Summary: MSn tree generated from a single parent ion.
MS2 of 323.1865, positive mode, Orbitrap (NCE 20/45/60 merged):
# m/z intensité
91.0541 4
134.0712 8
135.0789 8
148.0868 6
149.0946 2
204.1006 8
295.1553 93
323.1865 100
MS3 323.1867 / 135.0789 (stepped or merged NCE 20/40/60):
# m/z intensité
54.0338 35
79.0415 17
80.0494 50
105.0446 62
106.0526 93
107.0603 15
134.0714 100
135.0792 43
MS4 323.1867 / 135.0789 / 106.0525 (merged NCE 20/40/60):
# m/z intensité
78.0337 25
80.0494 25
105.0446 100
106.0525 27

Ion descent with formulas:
C19H23N4O+, minus C12H14NO gives C7H9N3+, minus CH3N gives C6H6N2+
Ion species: [M+H]+. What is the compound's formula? C19H22N4O. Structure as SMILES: O=C1CN(c2cc(C3CCC3)ncn2)CCN1Cc1ccccc1. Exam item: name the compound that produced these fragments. 1-Benzyl-4-(6-cyclobutylpyrimidin-4-yl)piperazin-2-one.
